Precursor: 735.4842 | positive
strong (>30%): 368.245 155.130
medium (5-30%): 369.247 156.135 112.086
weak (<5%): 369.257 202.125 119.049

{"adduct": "[2M+H]+", "formula": "C21H29N5O", "fragments": "368.245 C21H30N5O+; 155.130 C7H15N4+; 112.086 C5H10N3+", "smiles": "C1CC2Cc3ccccc3CC1C2NC(=O)N(C)Cc1nncn1C(C)C", "instrument": "Bruker timsTOF Pro 2", "collision_energy": "40 eV", "ccs": "270.6"}
